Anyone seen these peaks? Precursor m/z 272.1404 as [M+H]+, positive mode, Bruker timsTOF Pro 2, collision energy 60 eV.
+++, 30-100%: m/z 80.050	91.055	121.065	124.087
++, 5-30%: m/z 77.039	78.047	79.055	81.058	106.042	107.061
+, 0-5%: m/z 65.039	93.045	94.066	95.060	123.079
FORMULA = C15H17N3O2
SMILES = COc1cccc(CC(=O)Nc2cc(C)c(C)nn2)c1
